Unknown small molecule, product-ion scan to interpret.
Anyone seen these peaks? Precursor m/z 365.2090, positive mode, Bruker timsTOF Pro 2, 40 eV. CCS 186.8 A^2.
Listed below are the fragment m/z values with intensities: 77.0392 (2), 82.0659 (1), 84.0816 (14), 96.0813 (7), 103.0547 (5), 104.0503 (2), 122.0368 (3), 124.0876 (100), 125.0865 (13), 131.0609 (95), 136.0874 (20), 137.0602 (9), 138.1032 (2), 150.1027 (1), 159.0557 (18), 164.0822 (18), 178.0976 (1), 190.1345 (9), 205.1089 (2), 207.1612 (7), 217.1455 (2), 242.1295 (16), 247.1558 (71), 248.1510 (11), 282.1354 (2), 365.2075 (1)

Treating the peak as [M+H]+ leaves a neutral of 365.2090 - 1.0073 = 364.2017 Da.
formula_candidates=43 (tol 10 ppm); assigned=C20H24N6O; error=+1.5 ppm; rdbe=12
MS2 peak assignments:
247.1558 C13H19N4O+, loss of C7H6N2
159.0557 C9H7N2O+, loss of C11H18N4
136.0874 C7H10N3+, loss of C13H15N3O
131.0609 C8H7N2+, loss of C12H18N4O
124.0876 C6H10N3+, loss of C14H15N3O
Possible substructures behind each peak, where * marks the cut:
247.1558 *CC(=O)N1CCCCC1c1nnc2n1CCCC2
159.0557 *C(=O)Cn1cc2ccccc2n1
136.0874 *C(*)c1nnc2n1CCCC2
131.0609 *Cn1cc2ccccc2n1
Correct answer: O=C(Cn1cc2ccccc2n1)N1CCCCC1c1nnc2n1CCCC2 with formula C20H24N6O
